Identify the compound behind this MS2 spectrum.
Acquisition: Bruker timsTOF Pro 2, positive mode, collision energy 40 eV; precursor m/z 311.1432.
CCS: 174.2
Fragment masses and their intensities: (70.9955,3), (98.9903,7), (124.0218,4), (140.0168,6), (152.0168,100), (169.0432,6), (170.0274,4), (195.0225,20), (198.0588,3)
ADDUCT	[M+H]+
FORMULA	C15H22N2O3S
SMILES	CCOC(=O)c1nc(CCNC(=O)C(C)C2CC2)sc1C
